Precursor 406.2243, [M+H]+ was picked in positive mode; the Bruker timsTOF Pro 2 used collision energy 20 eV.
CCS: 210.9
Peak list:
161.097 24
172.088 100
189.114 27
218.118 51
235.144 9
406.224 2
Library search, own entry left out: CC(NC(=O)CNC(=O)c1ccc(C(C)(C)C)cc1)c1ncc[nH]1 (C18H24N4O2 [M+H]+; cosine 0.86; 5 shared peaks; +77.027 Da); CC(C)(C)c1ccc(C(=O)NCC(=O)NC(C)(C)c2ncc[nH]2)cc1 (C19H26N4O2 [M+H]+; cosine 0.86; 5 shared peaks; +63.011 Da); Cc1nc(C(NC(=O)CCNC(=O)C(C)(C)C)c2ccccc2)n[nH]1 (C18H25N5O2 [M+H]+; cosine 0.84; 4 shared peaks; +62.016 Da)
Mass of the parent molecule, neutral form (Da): 405.2165
Which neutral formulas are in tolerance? C23H27N5O2 (+1.4 ppm), C13H34ClFN7O2P (-3.4 ppm), C11H33FN9O2PS (-7.2 ppm), C20H37ClNO3P (-7.2 ppm), C15H34F2N3O5P (-8.4 ppm); 65 CHNOPSFCl formulas within 10 ppm
Provide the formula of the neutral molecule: C23H27N5O2
Fragment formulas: 235.144 C13H19N2O2+, 218.118 C13H16NO2+, 189.114 C10H13N4+, 172.088 C10H10N3+, 161.097 C11H13O+
Unsaturation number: 13
Enter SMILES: CC(NC(=O)CNC(=O)c1ccc(C(C)(C)C)cc1)c1ccc(-n2cncn2)cc1
